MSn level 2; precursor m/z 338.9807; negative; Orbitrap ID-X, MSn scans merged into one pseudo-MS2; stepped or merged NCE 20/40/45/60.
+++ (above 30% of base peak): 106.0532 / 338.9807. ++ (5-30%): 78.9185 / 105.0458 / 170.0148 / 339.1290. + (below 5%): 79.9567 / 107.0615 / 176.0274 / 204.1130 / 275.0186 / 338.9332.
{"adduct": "[M-H]-", "formula": "C13H13BrN2O2S", "precursor_ion": "C13H12BrN2O2S-", "fragments": "170.0148 C6H6N2O2S-, 106.0532 C6H6N2-, 105.0458 C6H5N2-, 78.9185 Br-", "smiles": "Cc1ccc(NS(=O)(=O)Cc2ccc(Br)cc2)nc1"}
